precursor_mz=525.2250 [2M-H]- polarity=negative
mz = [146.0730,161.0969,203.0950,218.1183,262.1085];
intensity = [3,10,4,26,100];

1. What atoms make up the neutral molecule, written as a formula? C14H17NO4
2. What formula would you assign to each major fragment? 262.1085 C14H16NO4-; 218.1183 C13H16NO2-; 161.0969 C11H13O-
3. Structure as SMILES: COc1ccc(C2C(C(=O)O)CCC(=O)N2C)cc1
4. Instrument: Bruker timsTOF Pro 2
5. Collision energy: 40 eV
6. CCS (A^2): 223.7
